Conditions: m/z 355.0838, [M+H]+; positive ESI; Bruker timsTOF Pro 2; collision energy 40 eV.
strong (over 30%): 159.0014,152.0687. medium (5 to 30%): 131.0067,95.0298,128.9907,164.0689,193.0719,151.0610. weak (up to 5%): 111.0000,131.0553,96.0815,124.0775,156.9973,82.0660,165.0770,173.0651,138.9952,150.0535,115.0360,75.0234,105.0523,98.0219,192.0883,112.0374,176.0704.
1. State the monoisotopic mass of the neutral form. 354.0758
2. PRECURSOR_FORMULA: C14H16ClF4N2O2+
3. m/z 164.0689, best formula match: C7H9F3N+
4. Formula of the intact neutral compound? C14H15ClF4N2O2
5. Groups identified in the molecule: amide, primary amine, benzene ring, piperidine, trifluoromethyl, aryl fluoride, aryl chloride
6. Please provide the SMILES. NC1CCC(C(F)(F)F)N(C(=O)COc2ccc(F)cc2Cl)C1
